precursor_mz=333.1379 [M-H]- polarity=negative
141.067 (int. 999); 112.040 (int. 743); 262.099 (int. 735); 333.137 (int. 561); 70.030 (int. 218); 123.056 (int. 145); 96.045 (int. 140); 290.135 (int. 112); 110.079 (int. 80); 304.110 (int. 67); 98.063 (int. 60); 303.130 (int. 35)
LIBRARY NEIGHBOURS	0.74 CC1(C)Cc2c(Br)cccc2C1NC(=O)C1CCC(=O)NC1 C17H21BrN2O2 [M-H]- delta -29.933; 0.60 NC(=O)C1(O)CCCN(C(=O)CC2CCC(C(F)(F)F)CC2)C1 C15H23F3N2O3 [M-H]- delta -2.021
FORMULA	C18H23ClN2O2
PRECURSOR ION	C18H22ClN2O2-
FRAGMENTS	262.099 C15H17ClNO-, 141.067 C6H9N2O2-, 112.040 C5H6NO2-
SMILES	O=C1CCC(C(=O)NC2CCCC(c3cccc(Cl)c3)C2)CN1
INSTRUMENT	Bruker timsTOF Pro 2
COLLISION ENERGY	40 eV
CCS	187.3
